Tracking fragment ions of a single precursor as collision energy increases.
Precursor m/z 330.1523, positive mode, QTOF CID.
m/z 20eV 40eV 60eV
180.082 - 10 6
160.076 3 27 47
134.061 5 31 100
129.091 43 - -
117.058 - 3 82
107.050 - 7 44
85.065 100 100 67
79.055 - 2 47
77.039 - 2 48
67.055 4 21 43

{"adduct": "[M+H]+", "formula": "C16H21F2NO4", "smiles": "C1CCC(COC(C)C(=O)Nc2c(C)cccc2OC(F)F)O1"}
